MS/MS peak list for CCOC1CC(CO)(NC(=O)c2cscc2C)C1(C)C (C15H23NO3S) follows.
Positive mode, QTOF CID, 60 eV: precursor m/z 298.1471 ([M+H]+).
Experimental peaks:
<peak_mz>68.980 77.039 91.055 94.066 95.073 97.011 99.027 125.006</peak_mz>
<RelativeIntensity>5 5 3 5 4 64 4 100</RelativeIntensity>
<label>"" "" "C7H7+" "C6H8N+" "C6H9N+" "C5H5S+" "C5H7S+" "C6H5OS+"</label>
Collision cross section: 166.8
